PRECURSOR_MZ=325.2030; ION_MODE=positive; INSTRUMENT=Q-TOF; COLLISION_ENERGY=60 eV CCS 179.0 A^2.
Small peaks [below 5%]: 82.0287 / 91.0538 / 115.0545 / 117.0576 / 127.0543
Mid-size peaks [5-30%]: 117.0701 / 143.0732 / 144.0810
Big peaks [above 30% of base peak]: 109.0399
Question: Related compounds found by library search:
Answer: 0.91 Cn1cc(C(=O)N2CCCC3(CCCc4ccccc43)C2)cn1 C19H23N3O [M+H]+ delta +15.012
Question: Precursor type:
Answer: [M+H]+
Question: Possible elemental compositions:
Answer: C16H33FOS2 (+0.1 ppm), C11H26ClFN8 (+1.3 ppm), C19H24N4O (+2.2 ppm); 24 CHNOPSFCl formulas within 10 ppm
Question: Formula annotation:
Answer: C19H24N4O
Question: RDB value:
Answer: 10
Question: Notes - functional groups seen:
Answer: amide, benzene ring, indole, pyrazole
Question: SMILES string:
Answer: CCC(C)n1ncc(C(=O)NCCc2c[nH]c3ccccc23)c1C
